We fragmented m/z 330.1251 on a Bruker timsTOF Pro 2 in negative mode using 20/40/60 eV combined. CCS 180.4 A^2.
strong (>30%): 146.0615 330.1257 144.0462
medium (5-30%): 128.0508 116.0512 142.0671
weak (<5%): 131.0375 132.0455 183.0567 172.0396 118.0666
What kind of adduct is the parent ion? [M-H]-. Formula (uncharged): C20H17N3O2. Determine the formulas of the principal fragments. 146.0615 C9H8NO-, 144.0462 C9H6NO-, 142.0671 C10H8N-, 128.0508 C9H6N-, 116.0512 C8H6N-. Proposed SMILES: O=C1CC(C(=O)NCc2ccnc3ccccc23)c2ccccc2N1.
